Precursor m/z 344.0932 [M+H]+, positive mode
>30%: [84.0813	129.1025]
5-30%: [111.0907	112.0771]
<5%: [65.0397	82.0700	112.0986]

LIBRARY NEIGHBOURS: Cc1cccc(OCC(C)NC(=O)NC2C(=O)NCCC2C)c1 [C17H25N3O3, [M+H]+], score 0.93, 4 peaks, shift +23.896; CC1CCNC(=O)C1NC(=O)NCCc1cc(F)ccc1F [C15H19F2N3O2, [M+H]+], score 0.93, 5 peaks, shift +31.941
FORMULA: C15H19Cl2N3O2
SMILES: CC1CCNC(=O)C1NC(=O)NCCc1cc(Cl)cc(Cl)c1
INSTRUMENT: Bruker timsTOF Pro 2
COLLISION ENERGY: 40 eV
CCS: 246.8
